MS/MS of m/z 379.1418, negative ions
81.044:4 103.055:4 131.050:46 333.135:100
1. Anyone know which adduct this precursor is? [M+HCOO]-
2. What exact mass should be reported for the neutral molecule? 334.1430
3. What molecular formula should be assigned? C19H18N4O2
4. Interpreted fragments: 333.135 C19H17N4O2-; 131.050 C9H7O-; 103.055 C8H7-; 81.044 C4H5N2-
5. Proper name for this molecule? N-(4-hydroxy-2,3-dihydro-1H-inden-1-yl)-5-methyl-1-(pyridin-2-yl)-1H-pyrazole-4-carboxamide
6. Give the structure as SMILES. Cc1c(C(=O)NC2CCc3c(O)cccc32)cnn1-c1ccccn1
7. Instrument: Bruker timsTOF Pro 2
8. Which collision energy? stepped 20/40/60 eV
9. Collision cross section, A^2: 268.2
